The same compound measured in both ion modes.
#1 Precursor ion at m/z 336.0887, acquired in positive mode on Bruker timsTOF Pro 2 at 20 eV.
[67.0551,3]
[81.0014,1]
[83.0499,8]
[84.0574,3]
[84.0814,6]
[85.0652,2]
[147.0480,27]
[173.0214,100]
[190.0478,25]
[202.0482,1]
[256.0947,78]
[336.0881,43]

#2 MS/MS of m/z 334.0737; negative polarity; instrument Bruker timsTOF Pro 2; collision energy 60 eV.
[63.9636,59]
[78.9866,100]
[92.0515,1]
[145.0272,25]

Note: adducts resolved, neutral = 335.0814 from 336.0887 as [M+H]+; 335.0810 from 334.0737 as [M-H]-.
Formula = C14H16F3NO3S
Fragments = from the [M-H]- precursor, 145.0272 C7H4F3-; 78.9866 CH3O2S-; 63.9636 O2S-
Smiles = C(C1(CNC(=O)c2ccc(C(F)(F)F)cc2)CC1)S(C)(=O)=O
